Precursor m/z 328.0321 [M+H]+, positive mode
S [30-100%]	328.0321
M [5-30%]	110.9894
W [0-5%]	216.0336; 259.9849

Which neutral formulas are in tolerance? C14H9N5OS2 (-0.1 ppm), C14H15ClNO2PS (-0.4 ppm), C12H10ClN3O6 (-3.0 ppm); 44 CHNOPSFCl formulas within 5 ppm
Candidate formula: C14H9N5OS2
How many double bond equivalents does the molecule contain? 13
Inferred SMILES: c1cc(NC(=O)c2cccs2)ccc1-c1nn2cnnc2s1
Instrument: Orbitrap ID-X
CE: 20% (normalized)
